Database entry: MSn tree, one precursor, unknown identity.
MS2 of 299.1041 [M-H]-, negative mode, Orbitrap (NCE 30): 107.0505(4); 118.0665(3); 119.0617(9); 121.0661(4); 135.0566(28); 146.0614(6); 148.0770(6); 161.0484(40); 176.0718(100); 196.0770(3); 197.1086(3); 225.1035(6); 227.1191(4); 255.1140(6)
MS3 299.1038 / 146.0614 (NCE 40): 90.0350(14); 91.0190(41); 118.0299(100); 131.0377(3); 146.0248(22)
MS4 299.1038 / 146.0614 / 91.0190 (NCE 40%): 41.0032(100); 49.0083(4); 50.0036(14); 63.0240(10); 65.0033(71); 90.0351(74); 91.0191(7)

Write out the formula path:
C16H15N2O4-, minus C7H7NO3 gives C9H8NO-, minus C3H5N gives C6H3O-
Q: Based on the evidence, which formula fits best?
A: C16H16N2O4
Q: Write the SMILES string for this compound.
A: COc1cccc(CN(C)C(=O)c2ccc(C(=O)O)cn2)c1
